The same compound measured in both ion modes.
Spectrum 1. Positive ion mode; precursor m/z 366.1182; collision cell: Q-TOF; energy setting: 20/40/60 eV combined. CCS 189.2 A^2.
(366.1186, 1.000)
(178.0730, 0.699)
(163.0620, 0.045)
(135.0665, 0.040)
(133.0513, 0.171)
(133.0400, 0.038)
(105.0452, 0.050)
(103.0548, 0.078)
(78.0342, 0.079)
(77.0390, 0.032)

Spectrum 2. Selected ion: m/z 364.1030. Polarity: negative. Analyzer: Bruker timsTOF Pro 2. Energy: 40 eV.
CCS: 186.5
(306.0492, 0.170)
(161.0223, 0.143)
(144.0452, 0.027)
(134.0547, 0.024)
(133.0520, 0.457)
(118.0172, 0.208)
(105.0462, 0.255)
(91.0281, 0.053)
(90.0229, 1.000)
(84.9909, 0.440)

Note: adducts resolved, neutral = 365.1109 from 366.1182 as [M+H]+, 365.1103 from 364.1030 as [M-H]-.
Question: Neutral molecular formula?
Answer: C16H14F3N5O2
Question: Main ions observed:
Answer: from the [M+H]+ precursor, 135.0665 C6H7N4+; 133.0513 C6H5N4+; 77.0390 C6H5+
Question: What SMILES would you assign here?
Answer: CC(NC(=O)c1cnc2c(c1)nnn2C)c1ccc(OC(F)(F)F)cc1
Question: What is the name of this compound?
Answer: 3-methyl-N-{1-[4-(trifluoromethoxy)phenyl]ethyl}-3H-[1,2,3]triazolo[4,5-b]pyridine-6-carboxamide
